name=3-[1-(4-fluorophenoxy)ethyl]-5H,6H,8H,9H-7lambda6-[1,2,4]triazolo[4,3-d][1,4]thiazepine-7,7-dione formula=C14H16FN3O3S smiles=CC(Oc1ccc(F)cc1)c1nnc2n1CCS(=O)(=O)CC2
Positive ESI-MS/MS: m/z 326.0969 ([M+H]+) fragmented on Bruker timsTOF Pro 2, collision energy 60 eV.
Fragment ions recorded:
150.1033 100
148.0873 9
124.0875 9
122.0720 9
136.0871 8
135.0792 5
95.0609 5
214.0645 4
108.0560 3
109.0641 3
111.0796 3
78.0338 3
